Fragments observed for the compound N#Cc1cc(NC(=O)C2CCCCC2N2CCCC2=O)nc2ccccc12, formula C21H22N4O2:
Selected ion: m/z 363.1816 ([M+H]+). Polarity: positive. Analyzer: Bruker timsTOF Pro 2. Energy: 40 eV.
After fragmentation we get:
79.0549 ... 5 <C6H7+>
81.0708 ... 22 <C6H9+>
86.0610 ... 10 <C4H8NO+>
109.0654 ... 100 <C7H9O+>
194.1183 ... 18 <C11H16NO2+>
Ion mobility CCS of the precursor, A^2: 188.9
